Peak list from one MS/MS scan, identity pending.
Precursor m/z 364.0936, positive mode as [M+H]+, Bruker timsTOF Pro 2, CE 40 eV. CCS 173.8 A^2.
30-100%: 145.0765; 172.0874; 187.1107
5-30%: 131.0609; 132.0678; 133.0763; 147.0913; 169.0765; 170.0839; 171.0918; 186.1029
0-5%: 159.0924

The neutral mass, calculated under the [M+H]+ assumption, is 364.0936 - 1.0073 = 363.0863 Da.
Note: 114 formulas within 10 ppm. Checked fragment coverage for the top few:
C20H17N3S2 -0.2 ppm, 100%
C12H13N9O3S +0.3 ppm, 100%
C19H13N3O5 +2.2 ppm, 100%
C17H15F2N3O2S +2.8 ppm, 100%
No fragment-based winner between C17H15F2N3O2S and C20H17N3S2; C17H15F2N3O2S is assigned (+2.8 ppm, RDBE 11).
Formulas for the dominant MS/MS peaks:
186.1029 C11H12N3+, loss of C6H4F2O2S
172.0874 C10H10N3+, loss of C7H6F2O2S
171.0918 C11H11N2+, loss of C6H5F2NO2S
170.0839 C11H10N2+, loss of C6H6F2NO2S
169.0765 C11H9N2+, loss of C6H7F2NO2S
Hence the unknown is c1(C)cc(C)nn1-c1ccccc1NS(=O)(=O)c1cc(F)ccc1F, corresponding to C17H15F2N3O2S.
